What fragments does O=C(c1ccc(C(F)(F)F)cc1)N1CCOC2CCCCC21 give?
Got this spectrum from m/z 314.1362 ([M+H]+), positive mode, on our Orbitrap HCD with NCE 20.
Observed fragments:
81.070 4 C6H9+
124.112 4 C8H14N+
156.021 3
173.021 13 C8H4F3O+
216.063 12 C10H9F3NO+
217.048 34 C10H8F3O2+
234.074 4 C10H11F3NO2+
314.137 100 C16H19F3NO2+
